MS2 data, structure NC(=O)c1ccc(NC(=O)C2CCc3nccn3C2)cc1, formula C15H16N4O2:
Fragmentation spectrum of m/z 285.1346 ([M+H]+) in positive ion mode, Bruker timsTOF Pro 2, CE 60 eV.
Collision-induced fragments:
strong (>30%): 106.058 107.061 [C6H7N2+] 121.077 [C7H9N2+]
medium (5-30%): 75.024 [C6H3+] 77.039 [C6H5+] 80.050 [C5H6N+] 81.046 [C4H5N2+] 82.053 [C4H6N2+] 92.050 [C6H6N+] 94.066 [C6H8N+] 95.061 [C5H7N2+] 103.019 [C7H3O+] 109.077 [C6H9N2+] 119.061 [C7H7N2+] 120.045 [C7H6NO+] 149.072 [C8H9N2O+]
